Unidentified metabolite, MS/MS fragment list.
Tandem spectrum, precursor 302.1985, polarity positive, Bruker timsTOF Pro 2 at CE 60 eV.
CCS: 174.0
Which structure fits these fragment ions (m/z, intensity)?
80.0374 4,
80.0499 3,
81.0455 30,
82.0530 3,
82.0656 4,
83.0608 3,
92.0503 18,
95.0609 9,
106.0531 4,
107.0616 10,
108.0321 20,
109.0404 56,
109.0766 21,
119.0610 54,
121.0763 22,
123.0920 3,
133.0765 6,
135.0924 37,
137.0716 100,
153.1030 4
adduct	[M+H]+
formula	C16H23N5O
smiles	CCCc1[nH]ncc1C(=O)N(C)CC1CCc2nccn2C1
